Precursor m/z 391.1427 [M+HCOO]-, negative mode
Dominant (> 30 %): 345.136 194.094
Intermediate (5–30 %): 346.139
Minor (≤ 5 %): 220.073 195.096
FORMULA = C17H19FN4O3
FRAGMENTS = 345.136 C17H18FN4O3-; 220.073 C10H10N3O3-; 194.094 C9H12N3O2-
SMILES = C(NC(=O)NCc1ccc(F)cc1)C(=O)NCc1ccc(OC)nc1
INSTRUMENT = Bruker timsTOF Pro 2
COLLISION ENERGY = 20 eV
CCS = 191.9
